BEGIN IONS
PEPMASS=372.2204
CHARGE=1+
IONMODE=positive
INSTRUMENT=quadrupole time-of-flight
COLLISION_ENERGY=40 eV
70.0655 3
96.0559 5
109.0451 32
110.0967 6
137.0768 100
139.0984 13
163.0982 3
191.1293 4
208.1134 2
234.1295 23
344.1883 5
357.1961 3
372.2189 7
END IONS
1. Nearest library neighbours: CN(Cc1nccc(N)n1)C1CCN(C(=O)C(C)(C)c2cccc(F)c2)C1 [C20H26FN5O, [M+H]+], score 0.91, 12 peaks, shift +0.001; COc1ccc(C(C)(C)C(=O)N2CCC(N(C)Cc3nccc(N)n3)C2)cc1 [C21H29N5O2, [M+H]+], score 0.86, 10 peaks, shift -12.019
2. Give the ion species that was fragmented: [M+H]+
3. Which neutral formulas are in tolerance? C19H33NO4S (+0.3 ppm), C20H26FN5O (+2.7 ppm), C21H35Cl2N (-4.1 ppm); 40 CHNOPSFCl formulas within 10 ppm
4. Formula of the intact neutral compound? C20H26FN5O
5. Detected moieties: amide, tertiary amine, benzene ring, pyrrolidine, pyrimidine, aryl fluoride
6. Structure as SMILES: C1CC(N(C)Cc2nccc(N)n2)CN1C(=O)C(C)(C)c1ccccc1F
